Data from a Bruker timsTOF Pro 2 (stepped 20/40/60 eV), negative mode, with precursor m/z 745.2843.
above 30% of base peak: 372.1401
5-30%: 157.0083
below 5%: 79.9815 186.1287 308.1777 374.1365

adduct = [2M-H]-
formula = C19H23N3O3S
smiles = CC1(C)CCc2ccccc2C(NC(=O)c2ccnc(S(N)(=O)=O)c2)C1
